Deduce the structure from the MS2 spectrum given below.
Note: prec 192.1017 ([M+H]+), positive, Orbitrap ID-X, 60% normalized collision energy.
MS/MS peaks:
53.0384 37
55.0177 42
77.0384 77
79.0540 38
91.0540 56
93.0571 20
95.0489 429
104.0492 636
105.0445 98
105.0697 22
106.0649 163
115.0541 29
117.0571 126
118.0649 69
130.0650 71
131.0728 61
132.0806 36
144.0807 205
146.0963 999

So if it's [M+H]+, the molecule itself is 192.1017 - 1.0073 = 191.0944 Da.
Even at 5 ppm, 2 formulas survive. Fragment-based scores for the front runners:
C11H13NO2 -1.1 ppm, 97%
C6H14ClN5 +3.4 ppm, 1%
m/z 146.0963 fits C10H12N+ from C11H13NO2 but has no sub-formula in C6H14ClN5.
Fragment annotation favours C11H13NO2, with a -1.1 ppm error and RDBE of 6.
Fragment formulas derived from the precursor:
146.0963 C10H12N+, loss of formic acid (or H2O + CO) (CH2O2)
144.0807 C10H10N+, loss of CH4O2
131.0728 C9H9N+, loss of C2H5O2
130.0650 C9H8N+, loss of C2H6O2
118.0649 C8H8N+, loss of C3H6O2
117.0571 C8H7N+, loss of C3H7O2
106.0649 C7H8N+, loss of C4H6O2
104.0492 C7H6N+, loss of C4H8O2
77.0384 C6H5+, loss of C5H9NO2; phenyl
Substructures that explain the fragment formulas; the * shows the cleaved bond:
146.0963 *C1CCCN1c1ccccc1
144.0807 *C1CCCN1c1ccccc1
131.0728 *CCCN(*)c1ccccc1
130.0650 *CCCN(*)c1ccccc1
The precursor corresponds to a C11H13NO2 species with structure O=C(O)C1CCCN1c1ccccc1.
